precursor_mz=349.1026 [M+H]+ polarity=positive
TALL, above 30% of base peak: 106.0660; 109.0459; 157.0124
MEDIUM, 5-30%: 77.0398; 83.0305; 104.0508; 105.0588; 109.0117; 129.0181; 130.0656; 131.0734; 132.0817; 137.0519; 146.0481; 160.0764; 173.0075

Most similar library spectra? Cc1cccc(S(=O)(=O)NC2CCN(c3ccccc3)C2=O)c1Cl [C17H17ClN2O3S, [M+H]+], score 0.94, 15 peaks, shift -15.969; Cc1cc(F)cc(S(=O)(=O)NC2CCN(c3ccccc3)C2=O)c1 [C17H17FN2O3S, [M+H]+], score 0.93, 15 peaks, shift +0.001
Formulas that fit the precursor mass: C17H17FN2O3S (+2.7 ppm), C14H21O8P (-6.0 ppm), C10H20ClF2N4O3P (+6.8 ppm), C12H26ClO5PS (+7.5 ppm), C11H18Cl2N8O (-7.9 ppm); 108 CHNOPSFCl formulas within 10 ppm
Molecular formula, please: C17H17FN2O3S
Interpreted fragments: 173.0075 C7H6FO2S+, 157.0124 C7H6FOS+, 131.0734 C9H9N+, 130.0656 C9H8N+, 129.0181 C6H6FS+, 109.0459 C7H6F+
Anything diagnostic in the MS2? 109.0459 = fluorobenzyl
Proposed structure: Cc1cccc(F)c1S(=O)(=O)NC1CCN(c2ccccc2)C1=O
MS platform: Bruker timsTOF Pro 2
Collision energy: 40 eV
CCS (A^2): 178.9
